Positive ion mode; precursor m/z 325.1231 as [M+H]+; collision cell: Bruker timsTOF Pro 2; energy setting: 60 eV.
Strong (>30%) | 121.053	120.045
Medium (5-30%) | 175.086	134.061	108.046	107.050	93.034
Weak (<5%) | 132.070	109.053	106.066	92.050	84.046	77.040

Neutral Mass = 324.1144
Precursor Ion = C15H21N2O4S+
Fragments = 175.086 C10H11N2O+, 107.050 C7H7O+, 93.034 C6H5O+
Diagnostic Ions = 77.040 = phenyl
Formula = C15H20N2O4S
Rdbe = 7
Groups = aniline nitrogen; sulfonamide; benzene ring
Smiles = CCCOc1ccc(N(Cc2cc(C)no2)S(C)(=O)=O)cc1
Name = N-[(3-methyl-1,2-oxazol-5-yl)methyl]-N-(4-propoxyphenyl)methanesulfonamide
